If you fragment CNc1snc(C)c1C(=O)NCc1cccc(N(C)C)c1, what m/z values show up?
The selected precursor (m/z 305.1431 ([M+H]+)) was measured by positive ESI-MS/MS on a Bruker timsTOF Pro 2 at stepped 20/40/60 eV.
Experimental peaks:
77.0388 (0.07)[C6H5+] 82.0289 (0.07) 86.0060 (0.10) 91.0546 (0.19)[C7H7+] 114.0016 (0.09) 118.0656 (0.09)[C8H8N+] 119.0732 (0.10)[C8H9N+] 134.0969 (0.85)[C9H12N+] 151.1233 (0.19)[C9H15N2+] 155.0279 (1.00)[C6H7N2OS+] 305.1434 (0.07)[C15H21N4OS+]
CCS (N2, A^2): 178.9
